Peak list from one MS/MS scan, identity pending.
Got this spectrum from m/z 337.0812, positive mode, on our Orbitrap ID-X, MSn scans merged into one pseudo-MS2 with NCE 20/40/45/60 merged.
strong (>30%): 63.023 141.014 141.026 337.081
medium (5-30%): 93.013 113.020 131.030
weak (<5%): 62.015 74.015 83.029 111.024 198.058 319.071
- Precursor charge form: [M+H]+
- What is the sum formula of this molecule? C16H14F2N2O2S
- Tentative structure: CC1(C)CC(=O)c2sc(NC(=O)c3c(F)cccc3F)nc2C1
